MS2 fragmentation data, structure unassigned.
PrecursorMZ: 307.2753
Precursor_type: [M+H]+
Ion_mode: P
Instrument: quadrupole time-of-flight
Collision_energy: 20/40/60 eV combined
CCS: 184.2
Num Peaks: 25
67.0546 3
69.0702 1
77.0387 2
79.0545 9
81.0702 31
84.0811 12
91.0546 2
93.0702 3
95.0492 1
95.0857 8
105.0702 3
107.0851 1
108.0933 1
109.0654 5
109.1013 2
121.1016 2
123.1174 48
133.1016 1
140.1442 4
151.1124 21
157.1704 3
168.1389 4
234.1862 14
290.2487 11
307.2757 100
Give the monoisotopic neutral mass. 306.2671. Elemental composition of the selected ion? C19H35N2O+. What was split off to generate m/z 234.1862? C4H11N. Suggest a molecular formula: C19H34N2O. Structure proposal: CC(C)=CC1C(C(=O)NC2CC(C)(C)NC(C)(C)C2)C1(C)C.
